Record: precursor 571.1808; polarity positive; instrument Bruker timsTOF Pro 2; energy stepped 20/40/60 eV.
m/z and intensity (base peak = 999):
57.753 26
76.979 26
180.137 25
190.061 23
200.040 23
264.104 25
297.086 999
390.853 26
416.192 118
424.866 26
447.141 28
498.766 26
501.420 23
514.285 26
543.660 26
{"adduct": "[2M+Na]+", "formula": "C14H14N2O4"}
